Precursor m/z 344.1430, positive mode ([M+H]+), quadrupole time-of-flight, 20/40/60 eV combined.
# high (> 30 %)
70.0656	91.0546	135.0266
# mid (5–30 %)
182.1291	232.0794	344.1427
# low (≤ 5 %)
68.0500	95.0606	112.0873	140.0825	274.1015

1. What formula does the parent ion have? C18H22N3O2S+
2. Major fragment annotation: 135.0266 C8H7S+, 91.0546 C7H7+, 70.0656 C4H8N+
3. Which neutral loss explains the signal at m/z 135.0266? C10H15N3O2
4. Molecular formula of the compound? C18H21N3O2S
5. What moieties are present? amide; thioether; benzene ring; pyrrolidine
6. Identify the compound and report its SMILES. CC(C)c1nc(C2CCCN2C(=O)C2Cc3ccccc3S2)no1
7. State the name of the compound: 3-[1-(2,3-dihydro-1-benzothiophene-2-carbonyl)pyrrolidin-2-yl]-5-(propan-2-yl)-1,2,4-oxadiazole
